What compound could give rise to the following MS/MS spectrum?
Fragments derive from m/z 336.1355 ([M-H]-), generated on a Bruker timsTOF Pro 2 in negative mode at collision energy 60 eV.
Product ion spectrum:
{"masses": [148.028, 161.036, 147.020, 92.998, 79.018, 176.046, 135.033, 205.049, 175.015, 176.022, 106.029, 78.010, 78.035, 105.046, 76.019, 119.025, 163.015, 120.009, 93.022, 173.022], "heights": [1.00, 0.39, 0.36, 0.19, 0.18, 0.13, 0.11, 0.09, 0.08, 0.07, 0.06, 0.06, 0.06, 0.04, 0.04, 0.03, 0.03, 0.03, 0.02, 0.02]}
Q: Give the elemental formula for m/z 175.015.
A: C8H3N2O3-
Q: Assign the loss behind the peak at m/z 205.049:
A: C10H11
Q: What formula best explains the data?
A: C19H19N3O3
Q: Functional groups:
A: amide; benzene ring; furan; pyrimidine
Q: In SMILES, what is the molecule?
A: Cc1oc2nc[nH]c(=O)c2c1C(=O)NCC1CCCc2ccccc21
